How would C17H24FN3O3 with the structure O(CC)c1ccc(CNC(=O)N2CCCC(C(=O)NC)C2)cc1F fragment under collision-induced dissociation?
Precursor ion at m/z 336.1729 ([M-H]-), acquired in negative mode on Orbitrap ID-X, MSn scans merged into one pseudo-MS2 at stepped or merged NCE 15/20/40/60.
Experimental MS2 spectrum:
> 44.998:91
> 72.045:766 "C3H6NO-"
> 141.103:1000 "C7H13N2O-"
> 336.172:56 "C17H23FN3O3-"
